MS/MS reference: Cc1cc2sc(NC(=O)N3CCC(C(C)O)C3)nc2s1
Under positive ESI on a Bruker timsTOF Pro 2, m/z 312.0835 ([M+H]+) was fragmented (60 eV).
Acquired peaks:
strong (>30%): 196.9846 168.9892 141.9785 128.9833 98.0970 85.9699 85.0111 81.0702 79.0547 69.0703 68.0501
medium (5-30%): 130.9793 99.0812 96.0809 83.0737 82.0655 77.0389 70.0657 69.0573
